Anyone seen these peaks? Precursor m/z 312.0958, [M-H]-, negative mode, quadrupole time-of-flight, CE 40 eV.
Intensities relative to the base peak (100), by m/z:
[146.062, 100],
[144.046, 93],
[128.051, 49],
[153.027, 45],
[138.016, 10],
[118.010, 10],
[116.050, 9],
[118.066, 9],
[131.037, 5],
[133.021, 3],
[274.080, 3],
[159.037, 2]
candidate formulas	C12H25ClNO2PS (-0.4 ppm), C13H25Cl2NOS (-1.0 ppm), C17H13F2N3O (+1.3 ppm), C12H22ClFNO3P (+6.7 ppm), C12H16FN5O2S (+7.0 ppm); 46 CHNOPSFCl formulas within 10 ppm
formula	C17H13F2N3O
fragments	153.027 C7H3F2N2-; 146.062 C9H8NO-; 144.046 C9H6NO-; 138.016 C7H2F2N-; 128.051 C9H6N-
smiles	N#Cc1cc(F)c(NCC2CC(=O)Nc3ccccc32)c(F)c1
